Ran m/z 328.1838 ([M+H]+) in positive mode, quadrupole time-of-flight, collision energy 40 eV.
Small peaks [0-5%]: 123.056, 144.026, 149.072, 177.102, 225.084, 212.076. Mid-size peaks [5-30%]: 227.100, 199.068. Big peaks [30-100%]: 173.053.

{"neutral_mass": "327.1758", "fragments": "227.100 C11H13F2N2O+, 199.068 C9H9F2N2O+, 173.053 C7H7F2N2O+", "formula": "C16H23F2N3O2", "smiles": "CC1CN(C2CCN(c3ccc(OC(F)F)cn3)CC2)CCO1"}
